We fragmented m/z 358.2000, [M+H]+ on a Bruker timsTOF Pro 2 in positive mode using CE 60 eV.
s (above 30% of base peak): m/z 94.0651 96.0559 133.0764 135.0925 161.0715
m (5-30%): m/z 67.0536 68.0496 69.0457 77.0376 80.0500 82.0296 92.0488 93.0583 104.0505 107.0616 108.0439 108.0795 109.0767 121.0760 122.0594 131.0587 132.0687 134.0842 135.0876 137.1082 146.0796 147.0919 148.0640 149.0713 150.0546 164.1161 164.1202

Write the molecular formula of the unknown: C17H23N7O2. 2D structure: Cc1c(C2C(C(=O)NCc3ncn(C)n3)CC(=O)N2C2CC2)cnn1C.
